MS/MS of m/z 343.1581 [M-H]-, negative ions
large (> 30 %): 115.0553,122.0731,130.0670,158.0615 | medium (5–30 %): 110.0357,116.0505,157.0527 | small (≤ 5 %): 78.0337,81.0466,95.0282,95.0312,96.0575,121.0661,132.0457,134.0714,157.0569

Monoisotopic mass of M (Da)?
344.1649
Candidate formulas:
C9H23F2N8O2P (+1.2 ppm), C18H21FN4O2 (+1.5 ppm), C21H20N4O (+4.8 ppm), C13H24N6O3S (+6.7 ppm); 55 CHNOPSFCl formulas within 10 ppm
Formula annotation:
C18H21FN4O2
Write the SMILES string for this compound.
Cc1nnc(C2OCCC2CNC(=O)C2(c3ccccc3F)CC2)[nH]1
MS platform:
Bruker timsTOF Pro 2
CE:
60 eV
CCS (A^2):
179.3
